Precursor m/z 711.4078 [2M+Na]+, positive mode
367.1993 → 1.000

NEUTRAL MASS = 344.2100
FORMULA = C20H28N2O3
FRAGMENTS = 367.1993 C20H28N2NaO3+
RDBE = 8
INSTRUMENT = Bruker timsTOF Pro 2
COLLISION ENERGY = 60 eV
CCS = 261.3
